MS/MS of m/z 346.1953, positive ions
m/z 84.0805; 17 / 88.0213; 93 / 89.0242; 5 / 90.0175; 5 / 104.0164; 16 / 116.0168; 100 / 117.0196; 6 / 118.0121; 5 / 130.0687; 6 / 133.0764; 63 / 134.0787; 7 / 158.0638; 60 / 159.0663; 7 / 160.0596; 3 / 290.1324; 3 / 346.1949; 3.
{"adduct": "[M+H]+", "formula": "C19H27N3OS", "fragments": "158.0638 C7H12NOS+, 133.0764 C8H9N2+, 116.0168 C4H6NOS+, 88.0213 C3H6NS+, 84.0805 C5H10N+", "diagnostic_ions": "84.0805 = tetrahydropyridinium (piperidine type)", "smiles": "Cc1nc2ccccc2n1C1CCN(C(=O)CSC(C)(C)C)CC1", "instrument": "Bruker timsTOF Pro 2", "collision_energy": "40 eV", "ccs": "187.3"}
